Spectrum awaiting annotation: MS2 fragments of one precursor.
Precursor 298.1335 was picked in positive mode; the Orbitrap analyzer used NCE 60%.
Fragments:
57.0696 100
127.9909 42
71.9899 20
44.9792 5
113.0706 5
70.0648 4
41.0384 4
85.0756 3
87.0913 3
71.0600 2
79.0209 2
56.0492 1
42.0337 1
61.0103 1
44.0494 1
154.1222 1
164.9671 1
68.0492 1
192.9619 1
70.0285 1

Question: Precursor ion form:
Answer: [M+H]+
Question: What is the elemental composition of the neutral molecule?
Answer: C12H19N5O2S
Question: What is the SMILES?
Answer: CC(C)(C)C(=O)N1CCN(C(=O)Nc2cnns2)CC1
